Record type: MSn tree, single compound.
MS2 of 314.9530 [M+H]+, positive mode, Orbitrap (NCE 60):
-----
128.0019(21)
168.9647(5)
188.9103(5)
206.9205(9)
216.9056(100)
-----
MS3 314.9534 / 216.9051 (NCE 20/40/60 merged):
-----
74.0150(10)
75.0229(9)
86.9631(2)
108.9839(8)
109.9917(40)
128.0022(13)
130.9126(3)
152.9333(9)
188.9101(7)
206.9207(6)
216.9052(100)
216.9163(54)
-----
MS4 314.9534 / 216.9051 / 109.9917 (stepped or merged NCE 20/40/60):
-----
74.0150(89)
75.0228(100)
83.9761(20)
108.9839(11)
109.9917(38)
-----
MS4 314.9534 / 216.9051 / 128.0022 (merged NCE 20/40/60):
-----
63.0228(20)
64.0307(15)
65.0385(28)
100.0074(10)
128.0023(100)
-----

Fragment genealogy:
C11H9BrClN2O2+, minus C4H6N2O gives C7H3BrClO+, minus CBrO gives C6H3Cl+
FORMULA: C11H8BrClN2O2
SMILES: Cc1cc(NC(=O)c2cc(Br)ccc2Cl)no1
